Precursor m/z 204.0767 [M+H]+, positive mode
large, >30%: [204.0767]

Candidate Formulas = C10H9N3O2 (-0.3 ppm), C7H13ClF3N (+2.8 ppm), C5H10ClN7 (+4.0 ppm), C5H12F3N3S (-4.8 ppm)
Formula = C10H9N3O2
Precursor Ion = C10H10N3O2+
Rdbe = 8
Instrument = Orbitrap ID-X
Collision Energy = 20% (normalized)
